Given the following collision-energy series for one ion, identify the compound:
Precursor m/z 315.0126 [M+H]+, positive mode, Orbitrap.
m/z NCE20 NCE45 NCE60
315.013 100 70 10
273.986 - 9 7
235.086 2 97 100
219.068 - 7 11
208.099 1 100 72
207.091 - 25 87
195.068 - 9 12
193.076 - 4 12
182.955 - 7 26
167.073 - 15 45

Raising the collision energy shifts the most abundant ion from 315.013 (C15H12BrN2O+) to 235.086 (C15H11N2O+).
FRAGMENTS: 235.086 C15H11N2O+, 219.068 C15H9NO+, 208.099 C14H12N2+, 207.091 C14H11N2+, 193.076 C13H9N2+
FORMULA: C15H11BrN2O
SMILES: Cc1nn(-c2ccc(Br)cc2)c2c(=O)ccccc12
NAME: 1-(4-bromophenyl)-3-methylcyclohepta[c]pyrazol-8(1H)-one
